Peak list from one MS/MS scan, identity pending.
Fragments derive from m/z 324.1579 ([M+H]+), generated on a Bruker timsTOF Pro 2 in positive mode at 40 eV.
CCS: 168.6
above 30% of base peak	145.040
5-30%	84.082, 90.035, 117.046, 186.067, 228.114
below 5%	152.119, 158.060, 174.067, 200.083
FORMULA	C16H17N7O
SMILES	O=C(c1ccccc1-n1cnnn1)N1CCCC1Cn1cccn1
NAME	1-(2-{2-[(1H-pyrazol-1-yl)methyl]pyrrolidine-1-carbonyl}phenyl)-1H-1,2,3,4-tetrazole
